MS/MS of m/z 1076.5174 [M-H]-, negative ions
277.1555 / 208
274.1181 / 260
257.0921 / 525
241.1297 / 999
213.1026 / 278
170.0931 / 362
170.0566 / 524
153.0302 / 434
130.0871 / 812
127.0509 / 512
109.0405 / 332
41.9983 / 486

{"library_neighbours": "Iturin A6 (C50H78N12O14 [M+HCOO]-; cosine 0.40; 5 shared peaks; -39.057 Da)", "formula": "C50H71N13O14", "precursor_ion": "C50H70N13O14-", "diagnostic_ions": "41.9983 = cyanate", "smiles": "CCC(C)C(NC(=O)C(Cc1ccccc1)NC(=O)C(CCC(N)=O)NC(=O)CNC(=O)C(CC(N)=O)NC(=O)C(CCC(N)=O)NC(=O)C1CCCN1C(=O)C(CCC(N)=O)NC(=O)C(N)Cc1ccccc1)C(=O)O", "name": "Nucleoprotein (396-404)", "instrument": "Orbitrap ID-X, MSn scans merged into one pseudo-MS2", "collision_energy": "merged NCE 20/40/45/60"}
